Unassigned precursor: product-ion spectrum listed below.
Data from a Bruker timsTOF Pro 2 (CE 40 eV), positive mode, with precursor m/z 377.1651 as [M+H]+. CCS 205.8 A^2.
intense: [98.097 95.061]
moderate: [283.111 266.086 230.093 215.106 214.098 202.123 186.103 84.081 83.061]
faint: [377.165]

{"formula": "C18H24N4O3S", "smiles": "CC1CCN(S(=O)(=O)c2ccc(C(=O)NCc3c[nH]nc3C)cc2)CC1", "name": "N-[(3-methyl-1H-pyrazol-4-yl)methyl]-4-[(4-methylpiperidin-1-yl)sulfonyl]benzamide"}
